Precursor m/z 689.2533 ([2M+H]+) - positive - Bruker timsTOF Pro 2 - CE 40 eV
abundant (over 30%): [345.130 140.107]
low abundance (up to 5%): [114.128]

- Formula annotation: C15H24N2O3S2
- Proposed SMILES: CCS(=O)(=O)c1ccc(CNC(=O)N2CCCCCC2C)s1
- Name: N-{[5-(ethanesulfonyl)thiophen-2-yl]methyl}-2-methylazepane-1-carboxamide
